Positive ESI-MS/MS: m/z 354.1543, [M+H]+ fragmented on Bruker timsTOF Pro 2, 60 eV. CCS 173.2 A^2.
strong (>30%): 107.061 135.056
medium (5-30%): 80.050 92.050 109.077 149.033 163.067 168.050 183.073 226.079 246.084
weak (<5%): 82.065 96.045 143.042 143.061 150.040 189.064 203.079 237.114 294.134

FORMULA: C16H18F3N5O
SMILES: C1C(CNC(=O)Nc2cnccc2C)CCc2nc(C(F)(F)F)cn21
